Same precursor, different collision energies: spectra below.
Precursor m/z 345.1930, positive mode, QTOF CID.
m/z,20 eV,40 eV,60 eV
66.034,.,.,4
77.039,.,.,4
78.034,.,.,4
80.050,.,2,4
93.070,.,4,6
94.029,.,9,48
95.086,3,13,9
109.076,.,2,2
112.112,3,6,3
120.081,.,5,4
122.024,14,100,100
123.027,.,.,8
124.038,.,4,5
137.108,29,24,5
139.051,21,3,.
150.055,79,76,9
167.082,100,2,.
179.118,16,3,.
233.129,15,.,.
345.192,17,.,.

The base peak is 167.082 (C8H11N2O2+) when the collision energy is low and 122.024 (C6H4NO2+) when it is high.
ADDUCT: [M+H]+
FRAGMENTS: 233.129 C13H17N2O2+; 179.118 C10H15N2O+; 167.082 C8H11N2O2+; 150.055 C8H8NO2+; 139.051 C6H7N2O2+; 137.108 C8H13N2+; 122.024 C6H4NO2+; 95.086 C7H11+
FORMULA: C18H24N4O3
SMILES: C1CCCCCC1(NC(=O)c1cccnc1OCC)c1noc(C)n1
